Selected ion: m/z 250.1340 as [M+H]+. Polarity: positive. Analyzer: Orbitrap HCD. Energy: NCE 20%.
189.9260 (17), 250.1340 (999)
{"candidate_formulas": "C16H15N3 (+0.5 ppm), C8H16F5N3 (+1.1 ppm), C6H13F2N9 (+2.1 ppm), C8H19N5O2S (+3.1 ppm), C13H16FN3O (-4.1 ppm)", "formula": "C16H15N3"}
